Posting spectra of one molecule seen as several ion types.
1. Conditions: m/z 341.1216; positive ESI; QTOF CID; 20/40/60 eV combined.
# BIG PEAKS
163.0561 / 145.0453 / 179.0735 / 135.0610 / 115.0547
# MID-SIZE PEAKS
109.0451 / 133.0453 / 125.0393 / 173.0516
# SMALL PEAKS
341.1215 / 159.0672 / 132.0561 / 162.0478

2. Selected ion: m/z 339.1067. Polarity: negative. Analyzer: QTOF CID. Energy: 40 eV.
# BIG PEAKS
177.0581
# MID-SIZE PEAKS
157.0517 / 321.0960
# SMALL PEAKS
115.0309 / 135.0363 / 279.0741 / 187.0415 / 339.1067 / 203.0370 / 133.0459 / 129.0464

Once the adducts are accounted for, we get 340.1143 from 341.1216 as [M+H]+; 340.1140 from 339.1067 as [M-H]-.
- Anyone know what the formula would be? C18H14F2N4O
- Main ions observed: from the [M-H]- precursor, 321.0960 C18H11F2N4-, 187.0415 C9H4FN4-, 177.0581 C8H6FN4-, 157.0517 C8H5N4-
- Inferred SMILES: O=C(Nc1cccc(F)c1-c1nc[nH]n1)C1CC1c1ccc(F)cc1
